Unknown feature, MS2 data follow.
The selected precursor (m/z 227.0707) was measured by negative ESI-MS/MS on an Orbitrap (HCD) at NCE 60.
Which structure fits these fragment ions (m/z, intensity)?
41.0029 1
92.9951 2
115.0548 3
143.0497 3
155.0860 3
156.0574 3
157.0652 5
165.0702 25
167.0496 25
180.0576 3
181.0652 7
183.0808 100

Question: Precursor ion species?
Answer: [M-H]-
Question: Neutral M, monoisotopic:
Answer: 228.0786
Question: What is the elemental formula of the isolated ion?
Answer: C14H11O3-
Question: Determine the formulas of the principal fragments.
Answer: 183.0808 C13H11O-; 181.0652 C13H9O-; 167.0496 C12H7O-; 165.0702 C13H9-; 157.0652 C11H9O-
Question: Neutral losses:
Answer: CO2 (carbon dioxide) to 183.0808; CH2O2 (formic acid (or H2O + CO)) to 181.0652
Question: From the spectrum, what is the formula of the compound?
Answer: C14H12O3
Question: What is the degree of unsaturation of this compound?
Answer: 9
Question: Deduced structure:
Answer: O=C(O)C1COc2ccc3ccccc3c2C1
Question: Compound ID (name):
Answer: 2,3-dihydro-1H-benzo[f]chromene-2-carboxylic acid
